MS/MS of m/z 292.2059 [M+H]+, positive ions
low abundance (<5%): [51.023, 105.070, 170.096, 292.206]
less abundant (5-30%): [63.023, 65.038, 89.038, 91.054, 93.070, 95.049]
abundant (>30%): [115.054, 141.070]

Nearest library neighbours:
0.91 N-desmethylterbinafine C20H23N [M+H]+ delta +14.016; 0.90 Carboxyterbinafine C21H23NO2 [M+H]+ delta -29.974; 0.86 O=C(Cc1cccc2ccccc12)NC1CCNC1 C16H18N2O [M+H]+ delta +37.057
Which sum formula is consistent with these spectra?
C21H25N
Are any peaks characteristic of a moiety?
91.054 = benzyl/tropylium
Compound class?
Benzenoids > Naphthalenes
Inferred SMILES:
CN(CC=CC#CC(C)(C)C)Cc1cccc2ccccc12
Which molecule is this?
terbinafine
Which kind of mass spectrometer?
Orbitrap ID-X, MSn scans merged into one pseudo-MS2
CE:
stepped or merged NCE 20/30/40/60
